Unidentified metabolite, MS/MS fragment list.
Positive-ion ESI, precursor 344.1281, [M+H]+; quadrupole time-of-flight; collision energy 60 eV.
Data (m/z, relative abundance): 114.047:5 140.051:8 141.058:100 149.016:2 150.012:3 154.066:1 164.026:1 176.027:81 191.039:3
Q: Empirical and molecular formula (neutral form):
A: C17H18ClN5O
Q: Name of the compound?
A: 1-[(5-chloroquinolin-8-yl)methyl]-3-[(1H-1,2,3-triazol-1-yl)methyl]pyrrolidin-3-ol
Q: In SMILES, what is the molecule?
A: OC1(Cn2ccnn2)CCN(Cc2ccc(Cl)c3cccnc23)C1
